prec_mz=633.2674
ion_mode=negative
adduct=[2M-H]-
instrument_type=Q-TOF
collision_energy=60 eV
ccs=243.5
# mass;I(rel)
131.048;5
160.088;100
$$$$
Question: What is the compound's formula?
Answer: C16H19N3O4
Question: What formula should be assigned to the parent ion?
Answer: C32H37N6O8-
Question: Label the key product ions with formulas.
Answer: 160.088 C9H10N3-
Question: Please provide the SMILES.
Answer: OC(=O)C1(C(=O)Nc2ccc3cnn(CC)c3c2)CCOCC1
